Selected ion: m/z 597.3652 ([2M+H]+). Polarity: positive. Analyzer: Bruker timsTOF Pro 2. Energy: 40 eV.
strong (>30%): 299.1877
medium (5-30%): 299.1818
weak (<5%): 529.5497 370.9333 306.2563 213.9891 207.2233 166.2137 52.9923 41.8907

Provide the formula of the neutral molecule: C17H22N4O. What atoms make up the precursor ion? C34H45N8O2+. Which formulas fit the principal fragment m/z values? 299.1877 C17H23N4O+.
